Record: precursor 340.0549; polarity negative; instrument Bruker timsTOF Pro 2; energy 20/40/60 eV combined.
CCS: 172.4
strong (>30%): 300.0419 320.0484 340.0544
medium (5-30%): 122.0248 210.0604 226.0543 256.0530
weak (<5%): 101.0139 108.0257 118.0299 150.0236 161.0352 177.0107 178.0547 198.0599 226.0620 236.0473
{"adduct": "[M-H]-", "formula": "C14H10F3N3O4", "groups": "amide; nitro; benzene ring; pyridine; trifluoromethyl", "smiles": "O=C(Nc1cccn(CC(F)(F)F)c1=O)c1ccc([N+](=O)[O-])cc1", "name": "4-nitro-N-[2-oxo-1-(2,2,2-trifluoroethyl)-1,2-dihydropyridin-3-yl]benzamide"}
